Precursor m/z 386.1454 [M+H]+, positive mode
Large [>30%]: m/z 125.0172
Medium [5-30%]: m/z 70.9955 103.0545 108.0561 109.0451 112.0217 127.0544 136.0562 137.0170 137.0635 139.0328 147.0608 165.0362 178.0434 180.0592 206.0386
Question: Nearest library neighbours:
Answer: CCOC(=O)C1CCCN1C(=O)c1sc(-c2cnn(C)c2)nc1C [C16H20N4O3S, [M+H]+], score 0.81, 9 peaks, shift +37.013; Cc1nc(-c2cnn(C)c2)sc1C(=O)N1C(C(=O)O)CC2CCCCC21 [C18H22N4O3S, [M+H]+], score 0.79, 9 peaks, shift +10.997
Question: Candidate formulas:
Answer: C16H27ClF2NO3P (-1.0 ppm), C19H20FN5OS (+2.2 ppm), C15H28FNO5S2 (-3.0 ppm), C12H25FN5O4PS (+8.4 ppm); 103 CHNOPSFCl formulas within 10 ppm
Question: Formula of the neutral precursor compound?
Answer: C19H20FN5OS
Question: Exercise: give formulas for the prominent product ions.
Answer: 180.0592 C8H10N3S+, 178.0434 C8H8N3S+, 139.0328 C6H7N2S+, 125.0172 C5H5N2S+, 109.0451 C7H6F+
Question: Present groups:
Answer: amide; secondary amine; benzene ring; piperazine; pyrazole; thiazole; aryl fluoride
Question: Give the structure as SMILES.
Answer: Cc1nc(-c2cnn(C)c2)sc1C(=O)N1CCNCC1c1cccc(F)c1
Question: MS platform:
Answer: Bruker timsTOF Pro 2
Question: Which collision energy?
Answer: 60 eV
Question: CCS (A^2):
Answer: 193.6
